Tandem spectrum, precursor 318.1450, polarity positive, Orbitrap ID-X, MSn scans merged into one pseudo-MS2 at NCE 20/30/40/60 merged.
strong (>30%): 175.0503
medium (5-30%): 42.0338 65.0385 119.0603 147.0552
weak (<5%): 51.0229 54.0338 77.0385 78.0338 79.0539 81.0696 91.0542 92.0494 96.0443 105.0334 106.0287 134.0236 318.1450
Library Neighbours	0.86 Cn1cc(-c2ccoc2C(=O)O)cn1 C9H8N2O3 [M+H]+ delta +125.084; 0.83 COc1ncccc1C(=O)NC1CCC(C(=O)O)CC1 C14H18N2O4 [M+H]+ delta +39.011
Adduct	[M+H]+
Formula	C16H19N3O4
Smiles	Cn1cc(C(=O)NC2CCC(C(=O)O)CC2)c(-c2ccco2)n1
Name	4-[3-(furan-2-yl)-1-methyl-1H-pyrazole-4-amido]cyclohexane-1-carboxylic acid
